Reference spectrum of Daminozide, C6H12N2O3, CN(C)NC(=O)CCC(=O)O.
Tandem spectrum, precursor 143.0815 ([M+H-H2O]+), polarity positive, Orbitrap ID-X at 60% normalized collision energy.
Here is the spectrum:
42.0338	36
44.0130	49
44.0494	999
45.0572	103
55.0177	53
59.0602	101
